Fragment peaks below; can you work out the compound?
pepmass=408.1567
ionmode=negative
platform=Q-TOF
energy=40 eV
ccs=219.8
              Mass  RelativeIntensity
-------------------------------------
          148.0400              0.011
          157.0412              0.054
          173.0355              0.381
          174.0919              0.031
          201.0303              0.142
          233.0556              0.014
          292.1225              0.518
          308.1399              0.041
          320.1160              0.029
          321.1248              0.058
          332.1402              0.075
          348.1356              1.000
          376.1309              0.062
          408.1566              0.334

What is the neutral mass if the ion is [M-H]-? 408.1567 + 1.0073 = 409.1640 Da.
Considering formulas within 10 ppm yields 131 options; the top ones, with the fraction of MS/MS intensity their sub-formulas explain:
C22H23N3O5 +0.5 ppm, 100%
C15H23N9O3S -1.2 ppm, 100%
C19H27ClF3NO3 +2.0 ppm, 100%
C18H27F3NO4P +2.4 ppm, 100%
C16H24N7O4P +3.0 ppm, 100%
Fragment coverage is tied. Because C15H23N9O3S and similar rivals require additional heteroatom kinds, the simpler C22H23N3O5 is chosen (+0.5 ppm; RDBE 13).
Fragment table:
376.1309 C21H18N3O4-, loss of methanol (CH4O)
348.1356 C20H18N3O3-, loss of C2H4O2
332.1402 C20H18N3O2-, loss of C2H4O3
201.0303 C10H5N2O3-, loss of C12H17NO2
173.0355 C9H5N2O2-, loss of C13H17NO3
Candidate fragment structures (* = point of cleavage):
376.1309 *C(=O)CNC(=O)c1ccc(NC(=O)c2ccc(N3CCCCC3=O)cc2)cc1
348.1356 *CNC(=O)c1ccc(NC(=O)c2ccc(N3CCCCC3=O)cc2)cc1
201.0303 *C(=O)CNC(=O)c1ccc(NC(*)=O)cc1
Compound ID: methyl 2-({4-[4-(2-oxopiperidin-1-yl)benzamido]phenyl}formamido)acetate; molecular formula C22H23N3O5; SMILES COC(=O)CNC(=O)c1ccc(NC(=O)c2ccc(N3CCCCC3=O)cc2)cc1
